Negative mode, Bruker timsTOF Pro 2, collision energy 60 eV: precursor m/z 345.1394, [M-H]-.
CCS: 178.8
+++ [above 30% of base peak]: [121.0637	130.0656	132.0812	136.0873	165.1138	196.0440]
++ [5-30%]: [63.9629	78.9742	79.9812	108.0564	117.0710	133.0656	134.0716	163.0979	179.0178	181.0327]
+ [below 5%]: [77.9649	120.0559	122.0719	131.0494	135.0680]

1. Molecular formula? C17H22N4O2S
2. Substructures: sulfonamide; benzene ring; piperidine
3. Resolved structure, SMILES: Cc1nc(C2CCN(S(=O)(=O)c3ccc4c(c3)CCC4)CC2)n[nH]1
